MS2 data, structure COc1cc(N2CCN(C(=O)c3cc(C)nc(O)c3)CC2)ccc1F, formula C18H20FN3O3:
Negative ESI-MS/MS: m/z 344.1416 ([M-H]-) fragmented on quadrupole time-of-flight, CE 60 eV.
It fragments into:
Peak m/z,Height,Ion
138.036,100,C7H5FNO-
164.052,35,C9H7FNO-
108.046,33,C6H6NO-
193.078,24,C10H10FN2O-
150.035,17,
162.036,16,C9H5FNO-
149.028,10,C8H4FNO-
107.038,10,C6H5NO-
80.050,9,C5H6N-
130.029,8,C8H4NO-
152.051,8,C8H7FNO-
125.028,8,C6H4FNO-
111.025,8,C6H4FO-
177.067,8,C9H9N2O2-
189.067,6,C10H9N2O2-
136.019,6,
144.045,6,C9H6NO-
175.052,5,
134.061,5,C8H8NO-
152.016,4,
CCS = 192.8
